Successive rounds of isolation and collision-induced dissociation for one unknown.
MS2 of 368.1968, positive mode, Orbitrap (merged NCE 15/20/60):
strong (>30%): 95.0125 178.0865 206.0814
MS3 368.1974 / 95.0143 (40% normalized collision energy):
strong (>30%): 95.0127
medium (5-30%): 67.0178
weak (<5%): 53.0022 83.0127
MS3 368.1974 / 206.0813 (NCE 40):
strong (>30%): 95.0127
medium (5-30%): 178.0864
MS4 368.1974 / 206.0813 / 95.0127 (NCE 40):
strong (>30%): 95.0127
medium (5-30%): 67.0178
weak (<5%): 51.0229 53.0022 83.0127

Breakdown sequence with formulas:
C21H26N3O3+, minus C10H14N2 gives C11H12NO3+, minus C6H9NO gives C5H3O2+
What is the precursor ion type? [M+H]+. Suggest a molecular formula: C21H25N3O3. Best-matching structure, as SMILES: CN1CCN(C(=O)C2CCCCN2C(=O)c2ccco2)Cc2ccccc21.
